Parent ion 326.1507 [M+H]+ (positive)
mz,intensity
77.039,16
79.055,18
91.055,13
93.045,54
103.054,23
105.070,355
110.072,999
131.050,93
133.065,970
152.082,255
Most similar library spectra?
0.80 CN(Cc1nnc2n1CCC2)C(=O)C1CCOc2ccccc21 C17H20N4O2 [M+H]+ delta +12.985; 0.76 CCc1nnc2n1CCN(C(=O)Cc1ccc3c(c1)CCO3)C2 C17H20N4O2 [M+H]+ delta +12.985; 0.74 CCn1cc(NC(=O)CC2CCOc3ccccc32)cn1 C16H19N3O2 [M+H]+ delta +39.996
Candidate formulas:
C12H25Cl2N5O (-0.6 ppm), C18H19N3O3 (+2.4 ppm), C16H24NO4P (-2.7 ppm), C17H24ClNO3 (-3.2 ppm), C13H20ClN7O (+5.0 ppm); 39 CHNOPSFCl formulas within 10 ppm
Top-ranked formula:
C18H19N3O3
Q: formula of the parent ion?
C18H20N3O3+
Determine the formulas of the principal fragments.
152.082 C7H10N3O+; 133.065 C9H9O+; 131.050 C9H7O+; 110.072 C5H8N3+; 105.070 C8H9+; 93.045 C5H5N2+
Proposed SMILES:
CC(=O)Nc1cccnc1NC(=O)CC1CCOc2ccccc21
Instrument:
Bruker timsTOF Pro 2
Energy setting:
40 eV
Collision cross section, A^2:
169.8
